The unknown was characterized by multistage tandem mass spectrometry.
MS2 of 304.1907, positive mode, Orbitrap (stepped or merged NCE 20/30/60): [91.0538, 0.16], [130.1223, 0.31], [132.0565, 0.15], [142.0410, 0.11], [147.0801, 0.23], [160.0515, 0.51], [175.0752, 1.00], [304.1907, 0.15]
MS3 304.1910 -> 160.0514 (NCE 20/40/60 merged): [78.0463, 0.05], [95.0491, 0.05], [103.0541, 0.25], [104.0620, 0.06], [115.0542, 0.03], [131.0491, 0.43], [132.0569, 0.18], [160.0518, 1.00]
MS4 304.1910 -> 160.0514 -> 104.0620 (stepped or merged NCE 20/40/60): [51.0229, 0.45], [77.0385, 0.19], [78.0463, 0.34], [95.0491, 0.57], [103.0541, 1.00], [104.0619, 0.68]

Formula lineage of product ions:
C18H26NO3+ -(C8H18NO)-> C10H8O2+ -(C2O2)-> C8H8+
ADDUCT	[M+H]+
FORMULA	C18H25NO3
SMILES	COc1ccc(C2CC2C(=O)N2CCC(C)OC(C)C2)cc1
NAME	(2RS,7SR)-4-[(1RS&,2RS&)-2-(4-methoxyphenyl)cyclopropanecarbonyl]-2,7-dimethyl-1,4-oxazepane
